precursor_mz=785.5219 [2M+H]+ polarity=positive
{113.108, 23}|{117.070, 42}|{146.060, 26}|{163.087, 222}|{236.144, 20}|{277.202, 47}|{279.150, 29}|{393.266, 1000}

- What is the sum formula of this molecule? C24H32N4O
- Identify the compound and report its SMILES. CCN1CCN(Cc2ccc(CNC(=O)NC3CCc4ccccc43)cc2)CC1
- MS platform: Bruker timsTOF Pro 2
- Collision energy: 20/40/60 eV combined
- Collision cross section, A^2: 280.7
